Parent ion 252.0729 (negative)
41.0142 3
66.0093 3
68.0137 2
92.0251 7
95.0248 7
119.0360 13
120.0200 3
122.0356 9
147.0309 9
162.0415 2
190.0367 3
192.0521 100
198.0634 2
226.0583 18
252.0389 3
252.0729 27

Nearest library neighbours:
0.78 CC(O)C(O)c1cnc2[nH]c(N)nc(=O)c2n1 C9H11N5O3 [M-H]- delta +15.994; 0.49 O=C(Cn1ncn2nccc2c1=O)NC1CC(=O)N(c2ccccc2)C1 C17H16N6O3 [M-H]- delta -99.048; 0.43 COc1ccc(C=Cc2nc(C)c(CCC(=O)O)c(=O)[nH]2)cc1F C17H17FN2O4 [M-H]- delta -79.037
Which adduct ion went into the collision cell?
[M-H]-
Which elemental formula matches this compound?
C9H11N5O4
Formula, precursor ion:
C9H10N5O4-
Any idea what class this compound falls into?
Organoheterocyclic compounds > Pteridines and derivatives > Pterins and derivatives
Best-matching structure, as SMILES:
Nc1nc(=O)c2nc(C(O)C(O)CO)cnc2[nH]1
What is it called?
neopterin
Instrument:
Orbitrap ID-X
Which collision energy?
NCE 15/20/60 merged
